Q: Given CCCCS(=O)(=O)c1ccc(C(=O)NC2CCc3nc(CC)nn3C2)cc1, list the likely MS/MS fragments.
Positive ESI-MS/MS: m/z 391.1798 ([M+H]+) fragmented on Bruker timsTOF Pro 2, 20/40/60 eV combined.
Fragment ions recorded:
Ion m/z, Abund
104.0263, 4.7
121.0291, 25.1
138.1043, 3.5
150.1032, 47.1
168.1141, 13.6
225.0573, 17.0
270.1473, 11.5
391.1804, 100.0
CCS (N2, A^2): 207.8
